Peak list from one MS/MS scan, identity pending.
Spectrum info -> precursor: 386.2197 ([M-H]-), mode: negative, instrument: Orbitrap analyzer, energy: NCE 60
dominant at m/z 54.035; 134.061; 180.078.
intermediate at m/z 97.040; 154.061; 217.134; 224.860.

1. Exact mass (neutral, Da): 387.2270
2. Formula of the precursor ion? C20H28N5O3-
3. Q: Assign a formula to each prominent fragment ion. 217.134 C13H17N2O-, 180.078 C8H10N3O2-, 134.061 C8H8NO-, 97.040 C4H5N2O-, 54.035 C3H4N-
4. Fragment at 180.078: C8H10N3O2-
5. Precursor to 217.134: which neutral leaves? C7H11N3O2
6. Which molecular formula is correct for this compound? C20H29N5O3
7. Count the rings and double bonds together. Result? 9
8. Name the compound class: Organoheterocyclic compounds > Diazinanes > Piperazines
9. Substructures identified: methoxy; tertiary amine; aniline nitrogen; benzene ring; piperazine; pyrimidine
10. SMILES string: C(CCN1CCN(c2ccccc2OC)CC1)Nc1cc(=O)n(C)c(=O)n1C
11. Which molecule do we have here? urapidil
